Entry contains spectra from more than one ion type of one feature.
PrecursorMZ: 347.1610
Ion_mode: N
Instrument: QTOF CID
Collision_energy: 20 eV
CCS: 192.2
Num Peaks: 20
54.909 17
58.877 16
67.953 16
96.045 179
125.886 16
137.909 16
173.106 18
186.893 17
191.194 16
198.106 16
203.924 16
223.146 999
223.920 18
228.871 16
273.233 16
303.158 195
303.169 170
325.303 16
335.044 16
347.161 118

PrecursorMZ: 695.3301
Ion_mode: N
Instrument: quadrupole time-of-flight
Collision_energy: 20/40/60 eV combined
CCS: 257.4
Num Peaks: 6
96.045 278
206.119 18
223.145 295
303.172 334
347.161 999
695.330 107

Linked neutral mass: 348.1683 from 347.1610 as [M-H]-; 348.1687 from 695.3301 as [2M-H]-
formula: C18H24N2O5
fragments: from the [M-H]- precursor, 303.169 C17H23N2O3-; 96.045 C5H6NO-
smiles: O=C(O)c1ccc(CNC(=O)C2CC(=O)N(C3CCCCCC3)C2)o1
